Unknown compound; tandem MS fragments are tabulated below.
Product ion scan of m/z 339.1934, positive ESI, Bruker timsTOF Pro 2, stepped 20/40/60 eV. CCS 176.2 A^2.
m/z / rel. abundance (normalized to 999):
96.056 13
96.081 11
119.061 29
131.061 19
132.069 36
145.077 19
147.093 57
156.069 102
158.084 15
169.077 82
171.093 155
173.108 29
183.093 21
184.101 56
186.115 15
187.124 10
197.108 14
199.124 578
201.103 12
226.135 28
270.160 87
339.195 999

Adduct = [M+H]+
Neutral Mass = 338.1855
Formula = C18H22N6O
Groups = amide; benzene ring; pyrrolidine; imidazole
Smiles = CCn1c(C2CCCN2C(=O)C(C)n2cncn2)nc2ccccc21
